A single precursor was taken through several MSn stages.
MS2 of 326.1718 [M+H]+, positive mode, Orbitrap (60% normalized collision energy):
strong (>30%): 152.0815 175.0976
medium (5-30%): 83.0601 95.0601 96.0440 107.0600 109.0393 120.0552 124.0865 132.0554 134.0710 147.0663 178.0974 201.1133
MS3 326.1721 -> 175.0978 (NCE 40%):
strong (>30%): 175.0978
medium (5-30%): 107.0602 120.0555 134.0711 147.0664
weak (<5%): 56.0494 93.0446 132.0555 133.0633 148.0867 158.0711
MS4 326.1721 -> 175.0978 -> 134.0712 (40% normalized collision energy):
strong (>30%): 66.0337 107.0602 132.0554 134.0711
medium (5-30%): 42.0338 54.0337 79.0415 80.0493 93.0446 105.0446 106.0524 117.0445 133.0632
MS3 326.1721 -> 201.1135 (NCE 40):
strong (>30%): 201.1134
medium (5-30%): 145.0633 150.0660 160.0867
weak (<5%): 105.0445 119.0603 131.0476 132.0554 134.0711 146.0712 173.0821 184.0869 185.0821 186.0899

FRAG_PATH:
C16H20N7O+ -(C7H9N3O)-> C9H11N4+ -(C2H3N)-> C7H8N3+
C16H20N7O+ -(C5H7N3O)-> C11H13N4+
FORMULA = C16H19N7O
SMILES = COc1ccnc(N2CCN(c3nccn4nc(C)cc34)CC2)n1
